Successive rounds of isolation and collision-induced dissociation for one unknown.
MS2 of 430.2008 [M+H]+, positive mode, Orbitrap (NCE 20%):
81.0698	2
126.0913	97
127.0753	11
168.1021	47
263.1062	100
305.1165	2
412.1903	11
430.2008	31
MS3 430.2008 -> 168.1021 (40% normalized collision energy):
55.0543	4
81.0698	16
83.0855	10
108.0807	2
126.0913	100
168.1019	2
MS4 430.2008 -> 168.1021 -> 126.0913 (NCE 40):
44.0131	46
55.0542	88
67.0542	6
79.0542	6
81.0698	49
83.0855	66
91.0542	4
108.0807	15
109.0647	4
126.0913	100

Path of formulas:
C22H29ClN5O2+ -(C13H15ClN4)-> C9H14NO2+ -(C2H2O)-> C7H12NO+
Q: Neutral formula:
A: C22H28ClN5O2
Q: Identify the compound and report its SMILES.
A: CC(=O)NC1CCCC(C(=O)Nc2cc(-c3cnn4c3CC(C)(C)C4)c(Cl)cn2)C1
